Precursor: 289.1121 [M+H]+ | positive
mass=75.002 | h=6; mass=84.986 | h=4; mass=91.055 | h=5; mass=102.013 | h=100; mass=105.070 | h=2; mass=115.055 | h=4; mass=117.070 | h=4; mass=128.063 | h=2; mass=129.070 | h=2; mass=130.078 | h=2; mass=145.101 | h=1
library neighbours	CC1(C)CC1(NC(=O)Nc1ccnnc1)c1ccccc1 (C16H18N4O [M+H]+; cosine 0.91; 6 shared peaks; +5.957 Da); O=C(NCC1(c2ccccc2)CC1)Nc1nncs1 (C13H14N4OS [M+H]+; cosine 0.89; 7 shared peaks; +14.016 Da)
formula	C14H16N4OS
fragments	117.070 C9H9+, 115.055 C9H7+, 102.013 C2H4N3S+, 91.055 C7H7+, 84.986 C2HN2S+
rdbe	9
smiles	c1cccc2c1CCCC2CNC(=O)Nc1nncs1
instrument	Bruker timsTOF Pro 2
collision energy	60 eV
ccs	160.1
